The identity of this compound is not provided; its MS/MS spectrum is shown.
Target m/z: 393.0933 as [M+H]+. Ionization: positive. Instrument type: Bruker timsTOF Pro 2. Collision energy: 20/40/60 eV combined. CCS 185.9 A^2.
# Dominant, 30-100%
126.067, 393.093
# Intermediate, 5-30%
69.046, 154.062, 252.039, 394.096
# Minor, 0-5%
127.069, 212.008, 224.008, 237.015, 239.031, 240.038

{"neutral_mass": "392.0848", "precursor_ion": "C17H22BrN4O2+", "formula": "C17H21BrN4O2", "rdbe": "9", "smiles": "CCc1cc(Br)cc2c1N(C(=O)Cn1nc(C)n(C)c1=O)CCC2"}
